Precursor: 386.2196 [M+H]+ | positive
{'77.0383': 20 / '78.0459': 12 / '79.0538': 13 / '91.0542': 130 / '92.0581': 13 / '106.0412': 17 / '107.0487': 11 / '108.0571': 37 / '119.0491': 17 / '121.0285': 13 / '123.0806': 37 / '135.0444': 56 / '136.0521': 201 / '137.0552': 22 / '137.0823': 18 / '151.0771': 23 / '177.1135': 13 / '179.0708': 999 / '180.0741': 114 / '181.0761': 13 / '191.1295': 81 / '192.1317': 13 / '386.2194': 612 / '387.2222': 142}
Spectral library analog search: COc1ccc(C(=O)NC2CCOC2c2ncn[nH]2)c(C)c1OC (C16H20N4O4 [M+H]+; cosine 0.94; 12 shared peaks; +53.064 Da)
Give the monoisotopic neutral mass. 385.2114
Candidate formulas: C20H27N5O3 (+2.4 ppm), C20H35NO2S2 (+3.6 ppm), C15H33FN3O5P (-4.8 ppm); 53 CHNOPSFCl formulas within 10 ppm
Elemental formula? C20H27N5O3
What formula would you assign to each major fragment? 191.1295 C10H15N4+; 179.0708 C10H11O3+; 135.0444 C8H7O2+; 108.0571 C5H6N3+; 91.0542 C7H7+
Functional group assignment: amide; methoxy; benzene ring; pyrrolidine; pyrimidine
Which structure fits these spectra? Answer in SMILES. CNc1cc(N2CCCC2CNC(=O)c2ccc(OC)c(OC)c2C)ncn1
Which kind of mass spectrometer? Bruker timsTOF Pro 2
CE: 20/40/60 eV combined
CCS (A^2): 199.8
